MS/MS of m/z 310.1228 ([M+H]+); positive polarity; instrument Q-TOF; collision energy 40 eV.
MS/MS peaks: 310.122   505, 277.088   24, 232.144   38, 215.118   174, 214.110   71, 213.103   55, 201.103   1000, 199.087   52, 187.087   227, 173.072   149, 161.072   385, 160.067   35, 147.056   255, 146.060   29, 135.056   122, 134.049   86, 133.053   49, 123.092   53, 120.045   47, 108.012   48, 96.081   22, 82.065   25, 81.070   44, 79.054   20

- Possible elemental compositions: C14H19N3O3S (+2.6 ppm), C11H18ClF2N5O (-4.1 ppm), C14H19F4NS (-6.2 ppm), C13H22Cl2FN3 (-6.3 ppm), C15H20NO4P (+8.2 ppm); 38 CHNOPSFCl formulas within 10 ppm
- MolecularFormula: C14H19N3O3S
- Which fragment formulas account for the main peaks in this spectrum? 215.118 C13H15N2O+; 201.103 C12H13N2O+; 187.087 C11H11N2O+; 161.072 C9H9N2O+; 147.056 C8H7N2O+
- Index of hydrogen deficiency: 7
- Inferred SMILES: CS(=O)(=O)NCC1CCCN(c2nc3ccccc3o2)C1
